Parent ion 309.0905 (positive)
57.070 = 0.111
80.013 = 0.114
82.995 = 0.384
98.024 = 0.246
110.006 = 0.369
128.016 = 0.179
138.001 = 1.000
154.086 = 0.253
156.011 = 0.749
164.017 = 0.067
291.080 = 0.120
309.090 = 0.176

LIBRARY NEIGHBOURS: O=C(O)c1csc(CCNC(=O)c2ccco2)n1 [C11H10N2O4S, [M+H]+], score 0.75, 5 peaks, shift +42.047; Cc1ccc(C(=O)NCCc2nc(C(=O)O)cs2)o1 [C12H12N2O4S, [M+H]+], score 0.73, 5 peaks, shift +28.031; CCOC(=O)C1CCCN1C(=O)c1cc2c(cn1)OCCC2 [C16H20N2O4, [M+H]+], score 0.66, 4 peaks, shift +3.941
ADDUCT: [M+H]+
FORMULA: C14H16N2O4S
DIAGNOSTIC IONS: 57.070 = butyl cation
GROUPS: carboxylic acid; imide; thioether; pyridine
SMILES: CCCCN1C(=O)CC(Sc2ncccc2C(=O)O)C1=O
INSTRUMENT: Orbitrap ID-X, MSn scans merged into one pseudo-MS2
COLLISION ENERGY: NCE 20/30/40/60 merged
